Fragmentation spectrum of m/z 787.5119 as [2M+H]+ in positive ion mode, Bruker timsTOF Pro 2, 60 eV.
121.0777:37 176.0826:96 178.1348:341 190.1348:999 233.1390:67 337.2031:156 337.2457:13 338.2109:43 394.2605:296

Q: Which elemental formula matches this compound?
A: C23H31N5O
Q: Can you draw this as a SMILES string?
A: CN1CCN(c2ccc(CNC(=O)N3CCC(Cc4ccccc4)C3)cn2)CC1
Q: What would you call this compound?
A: 3-benzyl-N-{[6-(4-methylpiperazin-1-yl)pyridin-3-yl]methyl}pyrrolidine-1-carboxamide
